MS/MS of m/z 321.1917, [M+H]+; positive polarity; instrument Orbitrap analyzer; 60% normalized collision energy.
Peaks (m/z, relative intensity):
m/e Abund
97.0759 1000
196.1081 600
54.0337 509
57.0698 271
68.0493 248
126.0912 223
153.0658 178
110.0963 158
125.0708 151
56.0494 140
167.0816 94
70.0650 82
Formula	C16H24N4O3
Smiles	CCN1C(=O)C2CN(Cc3nc(C(C)(C)C)co3)CCN2C1=O
